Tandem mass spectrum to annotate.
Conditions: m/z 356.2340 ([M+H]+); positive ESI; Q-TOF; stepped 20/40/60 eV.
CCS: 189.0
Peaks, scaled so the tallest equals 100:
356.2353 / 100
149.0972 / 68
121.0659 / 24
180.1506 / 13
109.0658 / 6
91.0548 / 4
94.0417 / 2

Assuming [M+H]+, subtracting the adduct gives 356.2340 - 1.0073 = 355.2267 Da for the neutral.
Accurate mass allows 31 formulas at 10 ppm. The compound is C21H29N3O2 (+2.1 ppm, 9 rings plus double bonds).
Annotated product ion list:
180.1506 C10H18N3+, loss of C11H12O2
149.0972 C10H13O+, loss of C11H17N3O
121.0659 C8H9O+, loss of C13H21N3O
109.0658 C7H9O+, loss of C14H21N3O
91.0548 C7H7+, loss of C14H23N3O2
Result: 2-(4-methoxyphenyl)-2-methyl-1-{3-[(1-methyl-1H-imidazol-2-yl)methyl]piperidin-1-yl}propan-1-one | C21H29N3O2 | Cn1ccnc1CC1CCCN(C(=O)C(C)(C)c2ccc(OC)cc2)C1
